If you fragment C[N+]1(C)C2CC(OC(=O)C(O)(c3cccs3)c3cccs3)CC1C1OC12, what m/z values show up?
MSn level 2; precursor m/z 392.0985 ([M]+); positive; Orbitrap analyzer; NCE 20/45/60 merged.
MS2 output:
# LARGE (over 30%)
152.107, 170.118, 392.099
# MEDIUM (5 to 30%)
79.054, 81.033, 84.080, 91.054, 94.065
# SMALL (up to 5%)
44.049, 58.065, 81.070, 82.065
